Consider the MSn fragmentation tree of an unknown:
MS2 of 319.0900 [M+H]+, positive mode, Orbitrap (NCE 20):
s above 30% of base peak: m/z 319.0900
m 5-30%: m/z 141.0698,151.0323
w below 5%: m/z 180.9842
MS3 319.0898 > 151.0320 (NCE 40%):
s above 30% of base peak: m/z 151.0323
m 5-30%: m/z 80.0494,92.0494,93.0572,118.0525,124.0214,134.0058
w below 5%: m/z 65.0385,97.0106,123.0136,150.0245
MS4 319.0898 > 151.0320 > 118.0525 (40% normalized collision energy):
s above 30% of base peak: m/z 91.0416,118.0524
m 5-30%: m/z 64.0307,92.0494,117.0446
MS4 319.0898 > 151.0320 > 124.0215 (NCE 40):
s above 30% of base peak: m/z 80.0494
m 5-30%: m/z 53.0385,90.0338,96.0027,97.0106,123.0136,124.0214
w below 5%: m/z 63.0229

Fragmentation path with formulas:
C19H15N2OS+ -(C12H8O)-> C7H7N2S+ -(HS)-> C7H6N2+
C19H15N2OS+ -(C12H8O)-> C7H7N2S+ -(CHN)-> C6H6NS+
- Top-ranked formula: C19H14N2OS
- Annotated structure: n1csc2ccc(NC(=O)Cc3cccc4ccccc34)cc12
